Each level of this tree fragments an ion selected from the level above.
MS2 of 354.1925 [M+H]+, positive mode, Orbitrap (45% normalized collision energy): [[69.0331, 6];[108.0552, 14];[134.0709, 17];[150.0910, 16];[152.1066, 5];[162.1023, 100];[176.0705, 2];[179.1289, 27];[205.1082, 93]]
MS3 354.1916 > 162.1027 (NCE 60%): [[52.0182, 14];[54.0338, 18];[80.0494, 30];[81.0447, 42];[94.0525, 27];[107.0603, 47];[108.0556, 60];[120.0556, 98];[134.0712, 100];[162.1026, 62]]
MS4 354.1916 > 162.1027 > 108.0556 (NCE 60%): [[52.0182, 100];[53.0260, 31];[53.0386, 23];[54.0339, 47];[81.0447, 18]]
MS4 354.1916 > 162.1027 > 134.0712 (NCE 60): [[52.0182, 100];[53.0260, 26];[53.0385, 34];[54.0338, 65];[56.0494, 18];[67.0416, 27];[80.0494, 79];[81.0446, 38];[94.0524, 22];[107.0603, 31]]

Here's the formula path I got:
C19H24N5O2+ -(C10H12N2O2)-> C9H12N3+ -(C4H6)-> C5H6N3+
C19H24N5O2+ -(C10H12N2O2)-> C9H12N3+ -(C2H4)-> C7H8N3+
{"formula": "C19H23N5O2", "smiles": "O=C(NC1CCCN(c2cccnn2)C1)C1CCOC1c1cccnc1"}
